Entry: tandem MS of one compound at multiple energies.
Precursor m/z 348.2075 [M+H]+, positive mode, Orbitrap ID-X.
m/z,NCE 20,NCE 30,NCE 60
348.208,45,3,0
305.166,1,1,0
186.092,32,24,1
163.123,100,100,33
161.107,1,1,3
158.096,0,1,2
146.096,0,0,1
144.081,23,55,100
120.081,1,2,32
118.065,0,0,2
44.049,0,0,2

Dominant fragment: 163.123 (C10H15N2+) at low energy, 144.081 (C10H10N+) at high energy.
1. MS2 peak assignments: 186.092 C12H12NO+, 163.123 C10H15N2+, 144.081 C10H10N+, 120.081 C8H10N+
2. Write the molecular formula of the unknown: C22H25N3O
3. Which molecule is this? 3-(1-METHYL-1H-INDOL-5-YL)-1-(4-PHENYLPIPERAZIN-1-YL)PROPAN-1-ONE
4. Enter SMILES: Cn1ccc2cc(CCC(=O)N3CCN(c4ccccc4)CC3)ccc21
